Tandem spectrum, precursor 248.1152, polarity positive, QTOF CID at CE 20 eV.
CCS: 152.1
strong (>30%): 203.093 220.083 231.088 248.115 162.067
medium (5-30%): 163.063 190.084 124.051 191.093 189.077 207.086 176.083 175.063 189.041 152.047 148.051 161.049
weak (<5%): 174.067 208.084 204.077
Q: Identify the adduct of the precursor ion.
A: [M+H]+
Q: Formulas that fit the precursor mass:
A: C6H16F3N5S (+0.3 ppm), C9H18N3O3P (-2.6 ppm), C11H13N5O2 (+4.0 ppm), C11H21NOS2 (+5.9 ppm), C6H14ClN9 (+7.5 ppm); 11 CHNOPSFCl formulas within 10 ppm
Q: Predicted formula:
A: C11H13N5O2
Q: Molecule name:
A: 2-[cyclopropyl({3-methyl-[1,2]oxazolo[5,4-d]pyrimidin-4-yl})amino]acetamide
Q: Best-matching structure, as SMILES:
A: Cc1noc2ncnc(N(CC(N)=O)C3CC3)c12
